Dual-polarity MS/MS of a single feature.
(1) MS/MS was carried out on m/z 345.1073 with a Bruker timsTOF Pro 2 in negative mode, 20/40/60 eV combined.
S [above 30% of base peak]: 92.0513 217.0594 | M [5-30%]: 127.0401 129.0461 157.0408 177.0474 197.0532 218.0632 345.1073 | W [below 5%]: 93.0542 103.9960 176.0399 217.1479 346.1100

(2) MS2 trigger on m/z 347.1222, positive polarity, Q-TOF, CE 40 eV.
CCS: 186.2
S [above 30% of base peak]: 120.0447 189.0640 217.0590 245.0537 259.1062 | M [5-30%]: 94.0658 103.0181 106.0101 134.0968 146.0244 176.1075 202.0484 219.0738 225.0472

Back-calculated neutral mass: 346.1146 from 345.1073 as [M-H]-, 346.1149 from 347.1222 as [M+H]+.
Molecular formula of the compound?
C15H17F3N2O4
Annotated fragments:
from the [M-H]- precursor, 217.0594 C9H8F3N2O-, 197.0532 C9H7F2N2O-, 177.0474 C9H6FN2O-, 157.0408 C9H5N2O-, 129.0461 C8H5N2-
What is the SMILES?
CC(C)(CC(=O)Nc1ccc(C(=O)NCC(F)(F)F)cc1)C(=O)O
